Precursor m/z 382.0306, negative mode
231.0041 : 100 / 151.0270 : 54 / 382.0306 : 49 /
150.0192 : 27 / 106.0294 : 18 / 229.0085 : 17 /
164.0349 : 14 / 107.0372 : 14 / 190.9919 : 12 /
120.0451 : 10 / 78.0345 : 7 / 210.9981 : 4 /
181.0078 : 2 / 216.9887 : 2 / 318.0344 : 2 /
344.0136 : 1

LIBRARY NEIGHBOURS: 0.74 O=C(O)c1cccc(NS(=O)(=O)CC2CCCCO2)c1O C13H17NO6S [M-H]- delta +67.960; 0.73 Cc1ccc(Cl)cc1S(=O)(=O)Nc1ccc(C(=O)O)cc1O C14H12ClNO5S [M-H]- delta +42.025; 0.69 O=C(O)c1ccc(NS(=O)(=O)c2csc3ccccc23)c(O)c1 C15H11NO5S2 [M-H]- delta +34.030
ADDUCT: [M-H]-
NEUTRAL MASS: 383.0392
FORMULA: C15H8F7NO3
NAME: Nelonemdaz
SMILES: O=C(O)c1cc(NCc2c(F)c(F)c(C(F)(F)F)c(F)c2F)ccc1O
INSTRUMENT: Orbitrap ID-X
COLLISION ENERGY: stepped or merged NCE 20/30/60
